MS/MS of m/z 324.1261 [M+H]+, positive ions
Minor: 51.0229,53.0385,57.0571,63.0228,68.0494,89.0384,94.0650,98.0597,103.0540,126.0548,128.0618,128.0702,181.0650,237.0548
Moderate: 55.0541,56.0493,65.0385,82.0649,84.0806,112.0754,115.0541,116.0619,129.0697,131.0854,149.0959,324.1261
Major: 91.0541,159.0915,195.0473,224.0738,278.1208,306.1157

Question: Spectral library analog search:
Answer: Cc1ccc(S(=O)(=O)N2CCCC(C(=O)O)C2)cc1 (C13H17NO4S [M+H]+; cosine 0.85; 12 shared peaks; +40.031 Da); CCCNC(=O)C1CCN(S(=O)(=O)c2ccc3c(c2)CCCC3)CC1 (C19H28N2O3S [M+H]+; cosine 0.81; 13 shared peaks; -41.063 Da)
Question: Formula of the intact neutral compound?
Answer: C16H21NO4S
Question: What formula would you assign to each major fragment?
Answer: 306.1157 C16H20NO3S+, 278.1208 C15H20NO2S+, 224.0738 C11H14NO2S+, 195.0473 C10H11O2S+, 116.0619 C9H8+, 112.0754 C6H10NO+, 91.0541 C7H7+, 65.0385 C5H5+
Question: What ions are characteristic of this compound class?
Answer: 91.0541 = benzyl/tropylium, 84.0806 = tetrahydropyridinium (piperidine type)
Question: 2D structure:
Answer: O=C(O)C1CCN(S(=O)(=O)c2ccc3c(c2)CCCC3)CC1
Question: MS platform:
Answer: Orbitrap ID-X, MSn scans merged into one pseudo-MS2
Question: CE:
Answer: NCE 20/30/40/60 merged
